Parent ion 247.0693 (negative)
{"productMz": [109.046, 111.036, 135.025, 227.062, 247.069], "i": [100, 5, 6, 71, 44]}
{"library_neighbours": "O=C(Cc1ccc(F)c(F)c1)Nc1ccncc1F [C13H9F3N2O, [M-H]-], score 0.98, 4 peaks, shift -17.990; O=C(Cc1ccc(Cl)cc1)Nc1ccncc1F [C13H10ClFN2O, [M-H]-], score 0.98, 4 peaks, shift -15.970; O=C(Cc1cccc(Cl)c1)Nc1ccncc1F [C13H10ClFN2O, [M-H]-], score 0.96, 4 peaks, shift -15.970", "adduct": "[M-H]-", "formula": "C13H10F2N2O", "fragments": "227.062 C13H8FN2O-, 135.025 C8H4FO-, 111.036 C5H4FN2-, 109.046 C7H6F-", "neutral_losses": "FH (hydrogen fluoride) to 227.062", "smiles": "O=C(Cc1cccc(F)c1)Nc1ccncc1F", "instrument": "Bruker timsTOF Pro 2", "collision_energy": "20 eV", "ccs": "153.8"}
